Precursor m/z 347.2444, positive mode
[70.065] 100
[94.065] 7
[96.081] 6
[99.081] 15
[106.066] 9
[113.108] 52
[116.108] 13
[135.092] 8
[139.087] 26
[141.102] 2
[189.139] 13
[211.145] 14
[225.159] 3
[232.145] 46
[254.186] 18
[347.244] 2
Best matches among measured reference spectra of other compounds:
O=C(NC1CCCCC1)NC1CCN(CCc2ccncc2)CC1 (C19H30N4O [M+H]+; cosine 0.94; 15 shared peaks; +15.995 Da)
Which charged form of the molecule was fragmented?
[M+H]+
Which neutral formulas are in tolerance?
C19H30N4O2 (+0.7 ppm), C9H28F2N10O2 (+1.9 ppm), C16H31FN4O3 (-2.6 ppm); 16 CHNOPSFCl formulas within 10 ppm
Suggest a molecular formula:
C19H30N4O2
Assign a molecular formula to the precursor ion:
C19H31N4O2+
Peak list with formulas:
232.145 C13H18N3O+, 113.108 C6H13N2+, 70.065 C4H8N+
Inferred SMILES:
c1(CCN2CCC(NC(=O)NC(C)C3CCCO3)CC2)ccncc1
MS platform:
Bruker timsTOF Pro 2
Which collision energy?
40 eV
CCS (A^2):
184.0
